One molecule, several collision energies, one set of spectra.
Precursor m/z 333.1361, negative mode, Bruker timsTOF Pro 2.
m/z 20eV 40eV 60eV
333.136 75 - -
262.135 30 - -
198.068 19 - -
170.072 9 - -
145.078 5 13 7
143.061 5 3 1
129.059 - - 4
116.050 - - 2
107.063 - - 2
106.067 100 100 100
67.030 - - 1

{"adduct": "[M-H]-", "fragments": "198.068 C11H8N3O-, 145.078 C9H9N2-, 106.067 C7H8N-", "formula": "C19H18N4O2", "smiles": "Cc1cccc(NC(=O)C(=O)NCc2cccc(-n3cccn3)c2)c1"}
